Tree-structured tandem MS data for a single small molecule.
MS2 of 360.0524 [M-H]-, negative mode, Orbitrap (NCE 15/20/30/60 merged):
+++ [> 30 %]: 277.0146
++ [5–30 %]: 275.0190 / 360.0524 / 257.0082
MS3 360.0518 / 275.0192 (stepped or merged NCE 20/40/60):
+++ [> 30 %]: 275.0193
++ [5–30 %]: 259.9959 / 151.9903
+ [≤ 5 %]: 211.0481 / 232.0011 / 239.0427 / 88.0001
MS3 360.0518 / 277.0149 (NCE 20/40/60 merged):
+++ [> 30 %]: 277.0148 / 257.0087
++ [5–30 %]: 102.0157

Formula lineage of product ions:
C15H11ClF4N3O-, minus C4H5NO gives C11H6ClF4N2-
Question: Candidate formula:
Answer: C15H12ClF4N3O
Question: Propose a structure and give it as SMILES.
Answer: C1(NC(=O)c2cc(-c3nc(C(F)(F)F)cn3C)c(F)cc2Cl)CC1
